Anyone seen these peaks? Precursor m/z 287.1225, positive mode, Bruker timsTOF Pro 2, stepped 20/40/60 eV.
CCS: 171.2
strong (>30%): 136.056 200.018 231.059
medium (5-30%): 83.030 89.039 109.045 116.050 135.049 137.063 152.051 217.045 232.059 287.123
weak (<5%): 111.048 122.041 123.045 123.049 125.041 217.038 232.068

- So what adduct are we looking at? [M+H-CH3OH]+
- Neutral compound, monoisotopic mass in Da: 318.1413
- Possible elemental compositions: C14H23FN2O3S (+0.3 ppm), C10H22F3N4O2P (-5.7 ppm), C10H23FN2O8 (-7.6 ppm), C11H25Cl2FN4O (+7.8 ppm); 46 CHNOPSFCl formulas within 10 ppm
- Elemental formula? C14H23FN2O3S
- Which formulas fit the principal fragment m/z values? 231.059 C9H12FN2O2S+; 200.018 C8H7FNO2S+; 136.056 C8H7FN+
- Which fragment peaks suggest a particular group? 109.045 = fluorobenzyl
- What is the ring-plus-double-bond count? 4
- Annotation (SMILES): c1(S(=O)(=O)NC)ccc(NCC(OC)C(C)(C)C)c(F)c1
- Known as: 3-fluoro-4-[(2-methoxy-3,3-dimethylbutyl)amino]-N-methylbenzene-1-sulfonamide
